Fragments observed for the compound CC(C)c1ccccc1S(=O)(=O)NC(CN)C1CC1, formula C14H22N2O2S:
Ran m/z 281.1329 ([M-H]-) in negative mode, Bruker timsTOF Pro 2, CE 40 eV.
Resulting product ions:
63.960 | 17 / 132.011 | 20 / 146.017 | 11 / 151.021 | 11
183.048 | 100 / 198.059 | 7 / 281.129 | 45
Ion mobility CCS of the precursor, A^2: 162.9
